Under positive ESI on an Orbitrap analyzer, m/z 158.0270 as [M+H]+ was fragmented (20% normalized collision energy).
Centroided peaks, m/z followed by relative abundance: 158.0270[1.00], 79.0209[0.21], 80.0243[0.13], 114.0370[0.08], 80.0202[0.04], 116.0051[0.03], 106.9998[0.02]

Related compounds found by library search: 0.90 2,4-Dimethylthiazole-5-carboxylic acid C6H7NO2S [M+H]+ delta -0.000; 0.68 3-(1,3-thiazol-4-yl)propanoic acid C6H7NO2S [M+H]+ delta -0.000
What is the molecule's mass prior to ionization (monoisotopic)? 157.0197
Elemental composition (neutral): C6H7NO2S
What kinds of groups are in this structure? carboxylic acid; thiazole
Structure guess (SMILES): CCc1ncsc1C(=O)O
